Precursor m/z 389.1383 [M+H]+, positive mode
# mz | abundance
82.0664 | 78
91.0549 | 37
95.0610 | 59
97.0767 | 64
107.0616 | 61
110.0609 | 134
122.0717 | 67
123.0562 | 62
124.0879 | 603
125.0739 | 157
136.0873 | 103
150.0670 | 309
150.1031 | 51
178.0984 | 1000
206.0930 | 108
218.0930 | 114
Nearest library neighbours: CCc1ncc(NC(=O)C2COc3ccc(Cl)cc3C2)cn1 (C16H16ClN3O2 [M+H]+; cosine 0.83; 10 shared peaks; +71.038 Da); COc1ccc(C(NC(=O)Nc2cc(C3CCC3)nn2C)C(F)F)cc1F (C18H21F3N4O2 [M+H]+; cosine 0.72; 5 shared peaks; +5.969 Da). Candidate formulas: C19H21ClN4O3 (+2.1 ppm), C11H25ClN6O5S (+3.8 ppm), C10H20F3N8O3P (-9.8 ppm); 139 CHNOPSFCl formulas within 10 ppm. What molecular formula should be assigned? C19H21ClN4O3. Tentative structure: CCc1ncc(NC(=O)C2CC(=O)N(CCOc3ccccc3Cl)C2)cn1. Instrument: Bruker timsTOF Pro 2. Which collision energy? 60 eV. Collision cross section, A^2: 186.8.
